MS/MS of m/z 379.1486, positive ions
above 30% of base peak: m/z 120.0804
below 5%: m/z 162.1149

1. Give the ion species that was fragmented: [M+H]+
2. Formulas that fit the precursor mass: C19H23FN2O3S (0.0 ppm), C17H25F2O5P (+1.5 ppm), C18H22N2O7 (-3.6 ppm), C21H24ClFO3 (+4.0 ppm); 62 CHNOPSFCl formulas within 5 ppm
3. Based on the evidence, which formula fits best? C19H23FN2O3S
4. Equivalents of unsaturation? 9
5. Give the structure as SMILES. c1cccc(N2CCN(S(=O)(=O)CCCOc3ccc(F)cc3)CC2)c1
6. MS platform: Orbitrap ID-X
7. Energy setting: 60% (normalized)
